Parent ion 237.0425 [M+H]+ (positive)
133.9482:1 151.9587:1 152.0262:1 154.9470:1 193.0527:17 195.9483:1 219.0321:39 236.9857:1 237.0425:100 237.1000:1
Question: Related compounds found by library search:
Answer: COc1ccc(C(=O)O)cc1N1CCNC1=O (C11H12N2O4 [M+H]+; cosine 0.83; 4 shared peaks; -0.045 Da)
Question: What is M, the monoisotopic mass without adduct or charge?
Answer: 236.0353
Question: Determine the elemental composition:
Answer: C11H9ClN2O2
Question: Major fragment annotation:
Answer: 219.0321 C11H8ClN2O+; 193.0527 C10H10ClN2+
Question: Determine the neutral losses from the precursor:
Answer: H2O (water) to 219.0321; CO2 (carbon dioxide) to 193.0527
Question: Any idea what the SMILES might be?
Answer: n1(C)cc(C(=O)O)c(-c2ccccc2Cl)n1
Question: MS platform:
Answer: Orbitrap ID-X
Question: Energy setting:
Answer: 20% (normalized)
